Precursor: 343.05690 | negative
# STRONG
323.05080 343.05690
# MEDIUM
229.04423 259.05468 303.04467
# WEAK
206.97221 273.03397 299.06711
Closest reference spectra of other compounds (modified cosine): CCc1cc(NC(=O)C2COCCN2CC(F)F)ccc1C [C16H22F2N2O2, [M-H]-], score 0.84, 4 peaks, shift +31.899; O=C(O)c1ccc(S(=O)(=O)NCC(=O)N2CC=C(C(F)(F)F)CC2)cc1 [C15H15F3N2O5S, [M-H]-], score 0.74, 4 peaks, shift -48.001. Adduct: [M-H]-. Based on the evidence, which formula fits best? C14H14F2N2O4S. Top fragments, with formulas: 323.05080 C14H12FN2O4S-, 303.04467 C14H11N2O4S-, 259.05468 C13H11N2O2S-, 229.04423 C12H9N2OS-. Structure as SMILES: O=C(NC1CCOCCC1(F)F)c1cc2sc(C(=O)O)cc2[nH]1. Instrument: Orbitrap ID-X. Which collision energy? NCE 20.
